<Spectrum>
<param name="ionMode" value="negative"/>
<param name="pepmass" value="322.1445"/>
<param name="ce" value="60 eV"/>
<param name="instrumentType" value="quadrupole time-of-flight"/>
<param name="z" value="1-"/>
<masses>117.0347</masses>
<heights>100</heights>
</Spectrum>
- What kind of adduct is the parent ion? [M-H]-
- Formula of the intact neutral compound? C20H21NO3
- Exercise: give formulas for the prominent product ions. 117.0347 C8H5O-
- Candidate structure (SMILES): O=C(O)c1cccc(CC(=O)N2CCC(Cc3ccccc3)C2)c1
